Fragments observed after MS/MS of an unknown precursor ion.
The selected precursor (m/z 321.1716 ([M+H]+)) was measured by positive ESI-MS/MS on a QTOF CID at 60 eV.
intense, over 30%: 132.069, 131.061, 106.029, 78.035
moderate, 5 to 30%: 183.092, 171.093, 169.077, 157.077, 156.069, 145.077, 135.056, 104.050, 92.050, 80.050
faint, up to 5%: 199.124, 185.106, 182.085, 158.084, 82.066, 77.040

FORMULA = C19H20N4O
SMILES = O=C(c1ccncc1)N1CCC(Cc2nc3ccccc3[nH]2)CC1
